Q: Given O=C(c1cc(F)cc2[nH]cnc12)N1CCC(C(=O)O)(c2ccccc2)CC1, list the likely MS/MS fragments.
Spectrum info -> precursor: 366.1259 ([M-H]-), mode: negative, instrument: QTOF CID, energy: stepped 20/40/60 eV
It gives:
322.1366 100
178.0424 2
135.0359 17
134.0283 15
CCS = 191.8
